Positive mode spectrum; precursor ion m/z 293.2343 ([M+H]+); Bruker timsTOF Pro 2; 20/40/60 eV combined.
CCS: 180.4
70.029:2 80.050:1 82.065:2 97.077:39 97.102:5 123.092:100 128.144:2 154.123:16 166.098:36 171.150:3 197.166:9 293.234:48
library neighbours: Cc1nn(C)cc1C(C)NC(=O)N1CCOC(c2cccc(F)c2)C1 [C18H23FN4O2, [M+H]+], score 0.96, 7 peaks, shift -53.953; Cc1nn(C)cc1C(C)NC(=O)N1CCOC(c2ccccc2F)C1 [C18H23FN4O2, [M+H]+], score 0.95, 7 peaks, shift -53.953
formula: C16H28N4O
precursor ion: C16H29N4O+
fragments: 166.098 C8H12N3O+; 123.092 C7H11N2+; 97.077 C5H9N2+
rdbe: 5
smiles: Cc1c(C(C)NC(=O)N(C)CC2CCCCC2)cnn1C
